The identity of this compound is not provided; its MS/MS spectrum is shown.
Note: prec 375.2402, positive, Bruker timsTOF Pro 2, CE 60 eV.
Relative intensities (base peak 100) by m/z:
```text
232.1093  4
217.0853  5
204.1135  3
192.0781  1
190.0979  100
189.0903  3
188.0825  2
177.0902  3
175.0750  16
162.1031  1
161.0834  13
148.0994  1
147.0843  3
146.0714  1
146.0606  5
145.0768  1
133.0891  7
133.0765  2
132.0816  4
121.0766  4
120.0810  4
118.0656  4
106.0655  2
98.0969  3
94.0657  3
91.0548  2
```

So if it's [M+H]+, the molecule itself is 375.2402 - 1.0073 = 374.2329 Da.
31 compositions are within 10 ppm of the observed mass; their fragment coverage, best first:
C20H30N4O3 +3.0 ppm, 90%
C10H28F2N10O3 +4.1 ppm, 59%
C14H31N8O2P +5.8 ppm, 38%
C13H30N10OS +1.2 ppm, 24%
C13H27FN10O2 +7.1 ppm, 24%
Consensus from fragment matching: C20H30N4O3 (+3.0 ppm error, RDBE 8).
Main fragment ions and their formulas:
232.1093 C12H14N3O2+, loss of C8H17NO
190.0979 C10H12N3O+, loss of C10H19NO2
133.0891 C9H11N+, loss of C11H20N3O3
132.0816 C9H10N+, loss of C11H21N3O3
120.0810 C8H10N+, loss of C12H21N3O3
118.0656 C8H8N+, loss of C12H23N3O3
98.0969 C6H12N+, loss of C14H19N3O3
Substructures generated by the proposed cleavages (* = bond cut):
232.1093 *C(=O)CCc1c(C)nc2c(c1C)c(=O)[nH]n2C
190.0979 *Cc1c(C)nc2c(c1C)c(=O)[nH]n2C
98.0969 *CC1CCCN(*)C1
The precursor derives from 5-{3-[3-(ethoxymethyl)piperidin-1-yl]-3-oxopropyl}-1,4,6-trimethyl-1H,2H,3H-pyrazolo[3,4-b]pyridin-3-one (C20H30N4O3), SMILES CCOCC1CCCN(C(=O)CCc2c(C)nc3c(c2C)c(=O)[nH]n3C)C1.
